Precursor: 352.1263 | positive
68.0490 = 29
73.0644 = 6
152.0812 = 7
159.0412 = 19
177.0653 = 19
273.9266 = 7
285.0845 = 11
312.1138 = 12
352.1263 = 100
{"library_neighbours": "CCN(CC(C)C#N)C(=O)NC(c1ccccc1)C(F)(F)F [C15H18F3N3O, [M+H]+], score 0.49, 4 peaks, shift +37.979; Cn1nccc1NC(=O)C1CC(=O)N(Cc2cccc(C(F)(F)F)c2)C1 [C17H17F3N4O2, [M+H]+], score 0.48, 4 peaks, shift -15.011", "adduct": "[M+H]+", "formula": "C17H16F3N3O2", "precursor_ion": "C17H17F3N3O2+", "fragments": "312.1138 C17H15FN3O2+, 285.0845 C13H12F3N2O2+, 177.0653 C9H9N2O2+, 159.0412 C8H6F3+, 152.0812 C7H10N3O+, 68.0490 C4H6N+", "groups": "amide; secondary amine; benzene ring; pyrrolidine; trifluoromethyl", "smiles": "O=C(NCc1cccc(C(F)(F)F)c1)c1ncoc1C1C2CNC1C2", "instrument": "Orbitrap ID-X", "collision_energy": "NCE 20"}
